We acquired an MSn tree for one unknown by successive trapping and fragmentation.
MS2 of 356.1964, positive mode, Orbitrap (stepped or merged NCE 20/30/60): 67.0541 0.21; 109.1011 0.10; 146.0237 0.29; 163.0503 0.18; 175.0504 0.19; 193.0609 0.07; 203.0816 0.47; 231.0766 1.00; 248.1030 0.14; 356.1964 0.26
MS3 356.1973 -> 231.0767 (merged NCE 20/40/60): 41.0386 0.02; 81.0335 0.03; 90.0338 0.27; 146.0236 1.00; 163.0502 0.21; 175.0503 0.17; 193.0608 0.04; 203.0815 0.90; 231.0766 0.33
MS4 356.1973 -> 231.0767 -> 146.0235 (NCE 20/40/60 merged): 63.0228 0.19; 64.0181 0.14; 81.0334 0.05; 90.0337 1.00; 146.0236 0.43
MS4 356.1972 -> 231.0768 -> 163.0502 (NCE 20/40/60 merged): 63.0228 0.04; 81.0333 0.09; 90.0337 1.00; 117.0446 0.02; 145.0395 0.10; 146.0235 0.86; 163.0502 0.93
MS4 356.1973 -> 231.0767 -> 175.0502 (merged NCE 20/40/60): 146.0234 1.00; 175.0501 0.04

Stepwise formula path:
C20H26N3O3+ -(C8H15N)-> C12H11N2O3+ -(C4H7NO)-> C8H4NO2+
C20H26N3O3+ -(C8H15N)-> C12H11N2O3+ -(C4H4O)-> C8H7N2O2+
C20H26N3O3+ -(C8H15N)-> C12H11N2O3+ -(C3H4O)-> C9H7N2O2+
ADDUCT	[M+H]+
FORMULA	C20H25N3O3
SMILES	O=C(CCCn1c(=O)[nH]c2ccccc2c1=O)NCCC1=CCCCC1
